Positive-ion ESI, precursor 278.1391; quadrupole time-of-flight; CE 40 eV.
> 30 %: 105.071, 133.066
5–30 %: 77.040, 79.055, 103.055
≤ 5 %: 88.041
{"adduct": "[M+H]+", "neutral_mass": "277.1314", "precursor_ion": "C15H20NO4+", "fragments": "133.066 C9H9O+; 105.071 C8H9+; 103.055 C8H7+; 79.055 C6H7+; 77.040 C6H5+", "diagnostic_ions": "77.040 = phenyl", "formula": "C15H19NO4", "rdbe": "7", "groups": "carboxylic acid; amide; benzene ring; morpholine", "smiles": "Cc1ccc(C)c(C(=O)N2CCOC(CC(=O)O)C2)c1", "name": "2-[4-(2,5-dimethylbenzoyl)morpholin-2-yl]acetic acid"}
